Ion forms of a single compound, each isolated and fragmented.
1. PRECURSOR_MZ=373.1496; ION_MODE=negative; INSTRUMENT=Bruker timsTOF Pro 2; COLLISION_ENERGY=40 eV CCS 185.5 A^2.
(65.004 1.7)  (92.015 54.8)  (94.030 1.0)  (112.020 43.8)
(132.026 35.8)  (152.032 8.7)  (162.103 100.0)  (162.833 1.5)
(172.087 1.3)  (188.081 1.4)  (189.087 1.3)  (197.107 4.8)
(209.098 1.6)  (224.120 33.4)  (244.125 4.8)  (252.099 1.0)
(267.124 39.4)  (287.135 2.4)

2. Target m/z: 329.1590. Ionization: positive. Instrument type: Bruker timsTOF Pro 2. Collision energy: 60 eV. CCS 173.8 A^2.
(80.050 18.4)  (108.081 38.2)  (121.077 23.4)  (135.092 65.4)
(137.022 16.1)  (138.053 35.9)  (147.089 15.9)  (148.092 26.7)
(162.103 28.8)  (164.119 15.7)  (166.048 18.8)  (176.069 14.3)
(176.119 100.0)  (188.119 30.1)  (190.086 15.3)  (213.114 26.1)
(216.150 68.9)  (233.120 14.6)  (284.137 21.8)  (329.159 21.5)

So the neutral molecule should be 328.1514 from 373.1496 as [M+HCOO]-, 328.1517 from 329.1590 as [M+H]+.
Q: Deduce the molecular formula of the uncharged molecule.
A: C15H19F3N4O
Q: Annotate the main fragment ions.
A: from the [M+H]+ precursor, 216.150 C13H18N3+, 188.119 C11H14N3+, 176.119 C10H14N3+, 138.053 C5H7F3N+, 135.092 C8H11N2+
Q: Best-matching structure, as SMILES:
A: Cc1nc2c(c(N3CC(C(N)=O)C(C(F)(F)F)C3)n1)CCCC2
Q: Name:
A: (3S,4S)-1-(2-methyl-5,6,7,8-tetrahydroquinazolin-4-yl)-4-(trifluoromethyl)pyrrolidine-3-carboxamide
